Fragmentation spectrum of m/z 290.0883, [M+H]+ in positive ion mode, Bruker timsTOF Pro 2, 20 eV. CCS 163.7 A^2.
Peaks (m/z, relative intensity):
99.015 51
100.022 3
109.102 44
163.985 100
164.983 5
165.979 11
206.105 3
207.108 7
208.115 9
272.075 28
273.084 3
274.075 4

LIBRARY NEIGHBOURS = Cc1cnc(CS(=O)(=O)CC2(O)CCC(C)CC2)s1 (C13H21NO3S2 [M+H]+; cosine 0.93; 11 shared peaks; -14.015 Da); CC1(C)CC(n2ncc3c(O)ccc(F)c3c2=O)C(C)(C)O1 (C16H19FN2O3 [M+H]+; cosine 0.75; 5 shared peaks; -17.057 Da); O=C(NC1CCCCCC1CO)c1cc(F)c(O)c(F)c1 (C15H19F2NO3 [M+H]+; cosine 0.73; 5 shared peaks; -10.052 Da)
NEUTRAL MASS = 289.0806
CANDIDATE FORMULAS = C12H19NO3S2 (+1.3 ppm), C9H15ClF3N3O2 (+1.8 ppm), C7H20ClN5OS2 (+4.3 ppm); 38 CHNOPSFCl formulas within 10 ppm
FORMULA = C12H19NO3S2
FRAGMENTS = 273.084 C12H19NO2S2+; 163.985 C4H6NO2S2+; 109.102 C8H13+; 99.015 C4H5NS+
SMILES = CC1CCC(O)(CS(=O)(=O)Cc2nccs2)CC1
NAME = 4-methyl-1-{[(1,3-thiazol-2-yl)methanesulfonyl]methyl}cyclohexan-1-ol
